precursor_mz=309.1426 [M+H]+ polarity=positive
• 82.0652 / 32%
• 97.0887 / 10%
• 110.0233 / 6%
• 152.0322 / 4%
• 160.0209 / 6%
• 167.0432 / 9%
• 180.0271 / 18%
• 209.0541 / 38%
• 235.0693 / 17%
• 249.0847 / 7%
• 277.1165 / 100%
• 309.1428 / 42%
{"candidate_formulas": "C15H23ClF2O2 (-0.5 ppm), C13H19F3N2O3 (+1.8 ppm), C19H17FN2O (+9.2 ppm); 35 CHNOPSFCl formulas within 10 ppm", "formula": "C13H19F3N2O3", "smiles": "FC(F)(F)CN1C(=O)CC(N2CCC(C)C(OC)C2)C1=O", "instrument": "Bruker timsTOF Pro 2", "collision_energy": "stepped 20/40/60 eV", "ccs": "163.5"}
